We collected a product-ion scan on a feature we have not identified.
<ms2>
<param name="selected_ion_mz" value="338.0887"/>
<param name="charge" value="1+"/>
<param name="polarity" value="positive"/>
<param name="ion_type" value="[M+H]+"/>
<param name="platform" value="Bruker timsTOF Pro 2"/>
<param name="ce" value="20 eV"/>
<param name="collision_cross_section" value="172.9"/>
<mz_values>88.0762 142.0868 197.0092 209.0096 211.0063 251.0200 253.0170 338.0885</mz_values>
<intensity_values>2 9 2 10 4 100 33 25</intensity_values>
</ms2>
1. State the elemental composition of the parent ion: C13H16ClF3N3O2+
2. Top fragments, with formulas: 251.0200 C9H7ClF3N2O+, 209.0096 C7H5ClF3N2+, 142.0868 C7H12NO2+
3. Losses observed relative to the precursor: C4H9NO (morpholine) to 251.0200
4. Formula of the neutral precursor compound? C13H15ClF3N3O2
5. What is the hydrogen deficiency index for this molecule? 6
6. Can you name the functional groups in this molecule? amide; pyridine; morpholine; trifluoromethyl; aryl chloride
7. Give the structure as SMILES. O=C(CCNc1ncc(C(F)(F)F)cc1Cl)N1CCOCC1
